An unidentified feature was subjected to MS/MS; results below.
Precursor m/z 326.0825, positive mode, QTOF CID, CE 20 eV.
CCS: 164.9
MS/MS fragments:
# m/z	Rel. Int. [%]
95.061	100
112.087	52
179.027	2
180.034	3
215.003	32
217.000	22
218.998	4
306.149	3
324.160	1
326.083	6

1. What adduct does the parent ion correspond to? [M+H]+
2. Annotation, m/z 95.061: C5H7N2+
3. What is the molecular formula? C15H17Cl2N3O
4. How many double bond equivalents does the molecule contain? 8
5. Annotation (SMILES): Cn1cnc(CNC2CCCOc3c2ccc(Cl)c3Cl)c1
